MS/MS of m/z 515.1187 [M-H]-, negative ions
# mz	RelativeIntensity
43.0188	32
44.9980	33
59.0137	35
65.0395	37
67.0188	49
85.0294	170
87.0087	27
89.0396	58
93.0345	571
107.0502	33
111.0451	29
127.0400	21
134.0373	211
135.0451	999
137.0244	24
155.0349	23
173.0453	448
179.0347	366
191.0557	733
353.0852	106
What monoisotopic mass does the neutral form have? 516.1268. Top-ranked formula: C25H24O12. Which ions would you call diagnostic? 191.0557 = quinate; 179.0347 = caffeate; 59.0137 = acetate or sugar cross-ring ion. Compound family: Organooxygen compounds / Alcohols and polyols. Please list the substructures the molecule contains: carboxylic acid; ester; phenol; alcohol; benzene ring. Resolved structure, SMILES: O=C(C=Cc1ccc(O)c(O)c1)OC1CC(O)(C(=O)O)CC(O)C1OC(=O)C=Cc1ccc(O)c(O)c1. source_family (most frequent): Asteraceae. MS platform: Orbitrap ID-X, MSn scans merged into one pseudo-MS2. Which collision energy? stepped or merged NCE 20/30/40/60.
